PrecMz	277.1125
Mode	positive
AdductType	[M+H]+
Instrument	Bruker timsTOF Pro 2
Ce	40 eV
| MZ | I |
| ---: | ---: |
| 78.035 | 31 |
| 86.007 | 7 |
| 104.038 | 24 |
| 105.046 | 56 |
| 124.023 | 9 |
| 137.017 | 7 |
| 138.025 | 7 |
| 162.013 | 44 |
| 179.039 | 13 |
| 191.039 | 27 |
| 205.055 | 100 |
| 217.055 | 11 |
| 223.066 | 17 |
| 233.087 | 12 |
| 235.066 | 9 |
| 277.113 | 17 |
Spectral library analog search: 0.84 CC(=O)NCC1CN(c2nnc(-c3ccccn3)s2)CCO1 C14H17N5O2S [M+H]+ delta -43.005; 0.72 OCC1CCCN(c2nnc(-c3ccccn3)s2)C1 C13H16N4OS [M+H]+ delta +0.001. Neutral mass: 276.1045. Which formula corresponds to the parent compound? C13H16N4OS. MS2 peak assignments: 223.066 C9H11N4OS+, 205.055 C9H9N4S+, 191.039 C8H7N4S+, 162.013 C7H4N3S+, 78.035 C5H4N+. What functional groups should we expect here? pyridine; morpholine. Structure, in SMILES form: CCC1CN(c2nnc(-c3ccccn3)s2)CCO1. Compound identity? 2-ethyl-4-[5-(pyridin-2-yl)-1,3,4-thiadiazol-2-yl]morpholine.
